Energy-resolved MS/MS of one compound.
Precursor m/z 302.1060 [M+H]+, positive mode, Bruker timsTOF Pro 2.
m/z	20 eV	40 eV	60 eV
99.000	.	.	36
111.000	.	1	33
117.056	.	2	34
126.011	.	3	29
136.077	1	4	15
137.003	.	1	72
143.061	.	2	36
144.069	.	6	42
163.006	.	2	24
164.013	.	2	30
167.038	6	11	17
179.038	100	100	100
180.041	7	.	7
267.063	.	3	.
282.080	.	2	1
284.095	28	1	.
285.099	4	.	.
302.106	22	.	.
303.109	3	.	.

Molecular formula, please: C16H16ClN3O. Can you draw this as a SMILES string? Cn1c(CNc2cccc(CO)c2)nc2cc(Cl)ccc21. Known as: (3-{[(5-chloro-1-methyl-1H-1,3-benzodiazol-2-yl)methyl]amino}phenyl)methanol.
